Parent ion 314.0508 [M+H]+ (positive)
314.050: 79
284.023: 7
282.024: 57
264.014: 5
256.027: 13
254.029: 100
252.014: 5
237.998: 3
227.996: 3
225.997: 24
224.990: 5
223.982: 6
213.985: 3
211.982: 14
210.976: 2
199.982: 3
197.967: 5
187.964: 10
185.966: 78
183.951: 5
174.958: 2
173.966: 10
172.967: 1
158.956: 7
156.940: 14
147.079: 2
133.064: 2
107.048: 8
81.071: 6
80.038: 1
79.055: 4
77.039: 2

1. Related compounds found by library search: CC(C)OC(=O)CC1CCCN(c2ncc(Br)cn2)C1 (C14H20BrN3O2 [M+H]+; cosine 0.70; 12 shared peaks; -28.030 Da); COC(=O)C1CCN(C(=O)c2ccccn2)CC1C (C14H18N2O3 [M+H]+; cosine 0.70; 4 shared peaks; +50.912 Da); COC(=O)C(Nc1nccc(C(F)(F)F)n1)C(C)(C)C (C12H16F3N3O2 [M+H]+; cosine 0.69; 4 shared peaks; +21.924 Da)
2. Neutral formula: C12H16BrN3O2
3. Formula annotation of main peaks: 282.024 C11H13BrN3O+, 254.029 C10H13BrN3+, 185.966 C5H5BrN3+
4. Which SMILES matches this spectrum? COC(=O)C1CCN(c2ncc(Br)cn2)CC1C
5. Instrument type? Bruker timsTOF Pro 2
6. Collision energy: 20/40/60 eV combined
7. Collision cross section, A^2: 162.3
